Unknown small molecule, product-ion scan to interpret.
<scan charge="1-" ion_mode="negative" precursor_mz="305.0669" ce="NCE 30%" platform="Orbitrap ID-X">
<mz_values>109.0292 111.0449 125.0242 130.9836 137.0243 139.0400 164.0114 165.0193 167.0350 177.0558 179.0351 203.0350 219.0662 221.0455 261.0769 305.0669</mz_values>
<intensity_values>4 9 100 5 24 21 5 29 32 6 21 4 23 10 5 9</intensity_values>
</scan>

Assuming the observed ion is [M-H]-, M is 305.0669 + 1.0073 = 306.0742 Da.
Within 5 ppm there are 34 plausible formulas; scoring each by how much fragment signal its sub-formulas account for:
C15H14O7 +0.7 ppm, 98%
C13H16F2O4S +1.4 ppm, 97%
C10H15ClN4O5 +3.5 ppm, 97%
C9H15N4O6P +4.1 ppm, 97%
C7H17F2N4O3PS +4.8 ppm, 98%
Candidate C15H14O7 preferred (+0.7 ppm, RDBE 9); candidates such as C7H17F2N4O3PS achieve the same coverage only with more heteroatom kinds.
Formulas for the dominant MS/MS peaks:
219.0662 C12H11O4-, loss of C3H2O3
167.0350 C8H7O4-, loss of C7H6O3
165.0193 C8H5O4-, loss of C7H8O3
137.0243 C7H5O3-, loss of C8H8O4
125.0242 C6H5O3-, loss of C9H8O4
Q: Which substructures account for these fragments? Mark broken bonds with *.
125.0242 *c1cc(O)c(O)c(O)c1
Identified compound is (-)-Epigallocatechin; C15H14O7; Oc1cc(O)c2c(c1)OC(c1cc(O)c(O)c(O)c1)C(O)C2
Biosynthesis-based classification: Shikimates and Phenylpropanoids / Flavonoids
Organisms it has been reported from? Camellia sinensis, Vitis vinifera, Acacia mearnsii, Vicia faba, among others
